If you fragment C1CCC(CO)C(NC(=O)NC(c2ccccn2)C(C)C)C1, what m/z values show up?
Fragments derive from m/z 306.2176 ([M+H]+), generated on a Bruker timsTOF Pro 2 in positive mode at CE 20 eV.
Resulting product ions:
177.1029:100[C10H13N2O+] 151.1234:45[C9H15N2+] 130.1231:23[C7H16NO+] 134.0969:17[C9H12N+] 306.2183:5[C17H28N3O2+]
CCS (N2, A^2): 175.5
